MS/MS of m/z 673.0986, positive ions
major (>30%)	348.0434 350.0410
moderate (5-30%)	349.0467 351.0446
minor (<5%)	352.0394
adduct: [2M+Na]+
formula: C15H16ClNO3S
instrument: Bruker timsTOF Pro 2
collision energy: 20/40/60 eV combined
ccs: 249.2
